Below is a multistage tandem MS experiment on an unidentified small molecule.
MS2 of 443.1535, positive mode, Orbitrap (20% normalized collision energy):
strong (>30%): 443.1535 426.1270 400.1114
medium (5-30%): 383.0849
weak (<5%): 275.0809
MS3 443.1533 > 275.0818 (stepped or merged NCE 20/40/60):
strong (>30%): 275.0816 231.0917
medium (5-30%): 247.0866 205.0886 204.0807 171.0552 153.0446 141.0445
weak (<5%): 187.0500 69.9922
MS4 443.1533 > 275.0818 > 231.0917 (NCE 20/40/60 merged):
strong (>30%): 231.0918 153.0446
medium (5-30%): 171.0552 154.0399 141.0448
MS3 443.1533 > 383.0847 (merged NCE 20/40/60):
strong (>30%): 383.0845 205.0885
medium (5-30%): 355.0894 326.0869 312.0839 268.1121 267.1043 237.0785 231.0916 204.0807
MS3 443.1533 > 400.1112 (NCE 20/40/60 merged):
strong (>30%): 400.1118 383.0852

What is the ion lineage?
C25H23N4O2S+ -(C2H8N2)-> C23H15N2O2S+
C25H23N4O2S+ -(C2H5N)-> C23H18N3O2S+
- What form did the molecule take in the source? [M+H]+
- Formula: C25H22N4O2S
- 2D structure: CN1CCc2c(sc(NC(=O)c3cc(-c4ccccc4)nc4ccccc34)c2C(N)=O)C1
